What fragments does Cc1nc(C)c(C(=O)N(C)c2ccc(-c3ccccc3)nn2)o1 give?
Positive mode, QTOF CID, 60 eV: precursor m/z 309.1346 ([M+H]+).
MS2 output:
96.0453:100,68.0514:28,77.0397:13,155.0612:13,115.0550:12,186.1032:8,206.0726:6
CCS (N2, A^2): 176.9
